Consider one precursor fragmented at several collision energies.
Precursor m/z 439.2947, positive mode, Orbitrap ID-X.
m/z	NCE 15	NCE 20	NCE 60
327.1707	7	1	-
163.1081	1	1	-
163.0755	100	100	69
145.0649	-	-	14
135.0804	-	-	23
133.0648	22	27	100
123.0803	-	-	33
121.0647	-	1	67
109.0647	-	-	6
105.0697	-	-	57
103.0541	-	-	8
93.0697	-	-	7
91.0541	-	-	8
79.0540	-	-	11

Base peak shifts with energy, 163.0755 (C10H11O2+) first, then 133.0648 (C9H9O+) at the top of the ramp.
{"adduct": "[M+H]+", "fragments": "163.0755 C10H11O2+, 145.0649 C10H9O+, 135.0804 C9H11O+, 133.0648 C9H9O+, 123.0803 C8H11O+, 121.0647 C8H9O+, 105.0697 C8H9+, 79.0540 C6H7+", "formula": "C27H38N2O3", "name": "Veledimex", "smiles": "CCCC(N(NC(=O)c1cccc(OC)c1CC)C(=O)c1cc(C)cc(C)c1)C(C)(C)C"}
